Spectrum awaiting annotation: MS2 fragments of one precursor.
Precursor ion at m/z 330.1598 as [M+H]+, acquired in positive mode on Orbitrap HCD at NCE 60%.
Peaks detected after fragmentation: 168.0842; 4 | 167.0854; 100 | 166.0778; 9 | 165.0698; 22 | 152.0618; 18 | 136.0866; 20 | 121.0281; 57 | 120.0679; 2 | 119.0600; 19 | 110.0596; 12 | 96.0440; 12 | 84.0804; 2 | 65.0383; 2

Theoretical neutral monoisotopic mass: 329.1528. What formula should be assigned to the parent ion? C21H20N3O+. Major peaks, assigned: 167.0854 C13H11+; 166.0778 C13H10+; 165.0698 C13H9+; 136.0866 C7H10N3+; 119.0600 C7H7N2+. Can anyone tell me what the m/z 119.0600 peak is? C7H7N2+. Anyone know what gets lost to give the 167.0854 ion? C8H9N3O. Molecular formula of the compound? C21H19N3O. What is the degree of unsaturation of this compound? 14. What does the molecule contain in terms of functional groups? amide, benzene ring, pyridine. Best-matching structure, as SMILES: CC(=NNC(=O)C(c1ccccc1)c1ccccc1)c1ccccn1.
